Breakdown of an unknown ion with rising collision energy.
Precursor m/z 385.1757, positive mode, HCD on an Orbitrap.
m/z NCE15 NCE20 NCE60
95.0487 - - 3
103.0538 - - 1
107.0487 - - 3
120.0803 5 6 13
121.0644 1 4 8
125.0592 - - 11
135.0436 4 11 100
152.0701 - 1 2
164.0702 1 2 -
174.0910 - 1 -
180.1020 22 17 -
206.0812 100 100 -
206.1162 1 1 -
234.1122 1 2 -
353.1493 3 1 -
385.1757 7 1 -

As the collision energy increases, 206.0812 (C11H12NO3+) gives way to 135.0436 (C8H7O2+) as the dominant ion.
Question: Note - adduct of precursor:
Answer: [M+H]+
Question: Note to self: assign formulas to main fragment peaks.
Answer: 206.0812 C11H12NO3+; 180.1020 C10H14NO2+; 135.0436 C8H7O2+; 120.0803 C8H10N+
Question: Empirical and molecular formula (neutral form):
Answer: C21H24N2O5
Question: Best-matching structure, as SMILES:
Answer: COC(=O)C(Cc1ccccc1)NC(=O)CCNC(=O)c1cccc(OC)c1
